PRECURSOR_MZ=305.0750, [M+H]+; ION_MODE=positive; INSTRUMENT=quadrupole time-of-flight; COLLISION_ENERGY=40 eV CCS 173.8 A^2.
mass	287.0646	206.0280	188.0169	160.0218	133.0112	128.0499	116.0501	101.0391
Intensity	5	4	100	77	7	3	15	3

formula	C18H12N2OS
smiles	C#Cc1cccc(NC(=O)c2csc(-c3ccccc3)n2)c1
